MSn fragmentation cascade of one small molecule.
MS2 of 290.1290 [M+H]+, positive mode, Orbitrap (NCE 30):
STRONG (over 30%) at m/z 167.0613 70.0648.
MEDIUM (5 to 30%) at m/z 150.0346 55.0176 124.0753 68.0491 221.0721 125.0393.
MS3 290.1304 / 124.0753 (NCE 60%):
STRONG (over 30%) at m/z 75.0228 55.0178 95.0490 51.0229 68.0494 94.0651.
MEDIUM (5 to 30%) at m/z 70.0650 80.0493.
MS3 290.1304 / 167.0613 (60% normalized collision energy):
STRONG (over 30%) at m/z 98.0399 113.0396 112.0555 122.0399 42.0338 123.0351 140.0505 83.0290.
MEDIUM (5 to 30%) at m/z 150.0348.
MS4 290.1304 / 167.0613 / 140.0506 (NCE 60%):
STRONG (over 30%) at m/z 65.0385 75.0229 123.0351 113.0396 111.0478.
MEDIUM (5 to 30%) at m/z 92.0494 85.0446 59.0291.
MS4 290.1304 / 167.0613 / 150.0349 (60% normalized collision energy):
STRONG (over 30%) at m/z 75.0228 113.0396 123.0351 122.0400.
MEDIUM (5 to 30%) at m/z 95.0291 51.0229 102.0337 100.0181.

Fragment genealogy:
C15H17FN3O2+, minus C7H9NO gives C8H8FN2O+, minus CHN gives C7H7FNO+
C15H17FN3O2+, minus C7H9NO gives C8H8FN2O+, minus H3N gives C8H5FNO+
{"formula": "C15H16FN3O2", "smiles": "C1CC2(CN1)CC2c1nc(COc2ccc(F)cc2)no1"}
